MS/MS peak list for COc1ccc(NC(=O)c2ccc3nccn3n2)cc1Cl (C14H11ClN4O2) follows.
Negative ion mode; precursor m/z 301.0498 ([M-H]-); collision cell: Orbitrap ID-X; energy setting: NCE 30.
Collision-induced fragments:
STRONG (>30%): 118.0404 [C6H4N3-] 286.0255 [C13H7ClN4O2-]. MEDIUM (5-30%): 78.9585.
